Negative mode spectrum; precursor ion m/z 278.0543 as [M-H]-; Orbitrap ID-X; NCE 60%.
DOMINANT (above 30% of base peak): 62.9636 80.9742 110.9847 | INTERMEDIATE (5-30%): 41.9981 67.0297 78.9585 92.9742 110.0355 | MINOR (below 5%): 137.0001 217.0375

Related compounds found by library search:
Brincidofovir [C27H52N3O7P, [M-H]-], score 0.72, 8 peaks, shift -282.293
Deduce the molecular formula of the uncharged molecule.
C8H14N3O6P
What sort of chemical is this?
Diazines / Pyrimidines and pyrimidine derivatives
What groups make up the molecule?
alcohol, pyrimidine
Putative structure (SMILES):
Nc1ccn(CC(CO)OCP(=O)(O)O)c(=O)n1
Compound:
Cidofovir
